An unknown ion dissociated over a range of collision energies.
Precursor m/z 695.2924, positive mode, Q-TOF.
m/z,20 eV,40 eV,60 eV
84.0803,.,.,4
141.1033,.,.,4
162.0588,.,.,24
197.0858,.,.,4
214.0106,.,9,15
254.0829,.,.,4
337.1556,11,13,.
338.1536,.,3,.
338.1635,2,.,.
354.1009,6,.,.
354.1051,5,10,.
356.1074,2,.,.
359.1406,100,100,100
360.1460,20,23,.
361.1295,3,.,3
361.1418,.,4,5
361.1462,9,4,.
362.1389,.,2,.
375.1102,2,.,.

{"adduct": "[2M+Na]+", "fragments": "162.0588 C6H12NO2S+", "formula": "C17H24N2O3S", "smiles": "CS(=O)(=O)N1CCCCC1C(=O)N1CCC(c2ccccc2)C1"}
